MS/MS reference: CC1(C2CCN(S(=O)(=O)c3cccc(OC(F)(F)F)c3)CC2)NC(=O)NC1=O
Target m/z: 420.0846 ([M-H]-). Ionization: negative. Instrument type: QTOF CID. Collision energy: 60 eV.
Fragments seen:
ions = [(84.991, 1000), (90.035, 175), (111.020, 191), (112.027, 600), (113.035, 63), (153.997, 88), (161.022, 37), (174.004, 29), (177.017, 33), (194.093, 115), (224.984, 620), (239.996, 417)]
